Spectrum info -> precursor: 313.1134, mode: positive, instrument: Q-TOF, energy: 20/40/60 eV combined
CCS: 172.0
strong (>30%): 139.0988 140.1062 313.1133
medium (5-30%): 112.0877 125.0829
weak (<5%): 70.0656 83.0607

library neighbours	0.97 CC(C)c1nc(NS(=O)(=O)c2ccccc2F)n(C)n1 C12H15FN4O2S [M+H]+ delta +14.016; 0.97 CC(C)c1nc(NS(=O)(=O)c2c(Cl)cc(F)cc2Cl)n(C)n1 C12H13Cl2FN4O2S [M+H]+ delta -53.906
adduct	[M+H]+
candidate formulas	C14H23Cl2FO2 (+0.7 ppm), C13H17FN4O2S (+1.6 ppm), C16H16N4OS (+5.3 ppm), C10H21N2O7P (-8.1 ppm); 48 CHNOPSFCl formulas within 10 ppm
formula	C13H17FN4O2S
smiles	Cc1ccc(S(=O)(=O)Nc2nc(C(C)C)nn2C)cc1F
